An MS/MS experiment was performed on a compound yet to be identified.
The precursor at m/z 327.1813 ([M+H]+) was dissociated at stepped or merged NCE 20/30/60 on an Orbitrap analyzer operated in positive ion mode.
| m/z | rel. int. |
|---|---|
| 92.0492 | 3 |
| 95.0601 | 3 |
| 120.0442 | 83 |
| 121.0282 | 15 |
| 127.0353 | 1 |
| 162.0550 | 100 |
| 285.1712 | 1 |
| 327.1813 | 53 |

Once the [M+H]+ adduct is accounted for, M = 327.1813 - 1.0073 = 326.1740 Da.
A 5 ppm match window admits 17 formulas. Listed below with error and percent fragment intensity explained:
C18H22N4O2 -0.8 ppm, 99%
C10H24ClFN8O -1.7 ppm, 56%
C11H22N10S -2.9 ppm, 52%
C15H23FN4O3 -4.3 ppm, 99%
Fragment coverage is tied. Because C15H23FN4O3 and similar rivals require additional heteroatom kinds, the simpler C18H22N4O2 is chosen (-0.8 ppm; RDBE 10).
The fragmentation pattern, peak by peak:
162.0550 C9H8NO2+, loss of C9H15N3
120.0442 C7H6NO+, loss of C11H17N3O
95.0601 C5H7N2+, loss of C13H16N2O2
Structural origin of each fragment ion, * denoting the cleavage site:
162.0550 *C(=O)c1ccc(NC(C)=O)cc1
95.0601 *C(*)c1cnn(C)c1
Structure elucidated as CC(=O)Nc1ccc(C(=O)N2CCCC(c3cnn(C)c3)C2)cc1; its formula is C18H22N4O2.
